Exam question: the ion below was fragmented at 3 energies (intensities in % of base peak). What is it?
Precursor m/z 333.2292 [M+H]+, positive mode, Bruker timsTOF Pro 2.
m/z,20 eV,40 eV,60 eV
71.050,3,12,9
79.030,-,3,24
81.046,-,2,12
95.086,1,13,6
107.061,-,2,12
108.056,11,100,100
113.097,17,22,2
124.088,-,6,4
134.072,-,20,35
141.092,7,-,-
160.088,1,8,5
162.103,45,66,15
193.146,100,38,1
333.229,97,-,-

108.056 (C5H6N3+) becomes the base peak at high energy, while 193.146 (C10H17N4+) holds that role at low energy.
Q: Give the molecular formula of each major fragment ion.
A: 193.146 C10H17N4+, 162.103 C9H12N3+, 134.072 C7H8N3+, 113.097 C7H13O+, 108.056 C5H6N3+, 107.061 C6H7N2+, 95.086 C7H11+, 81.046 C4H5N2+
Q: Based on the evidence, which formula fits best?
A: C18H28N4O2
Q: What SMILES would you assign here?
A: CCC1OCCCC1C(=O)N(C)C1CCN(c2cnccn2)CC1
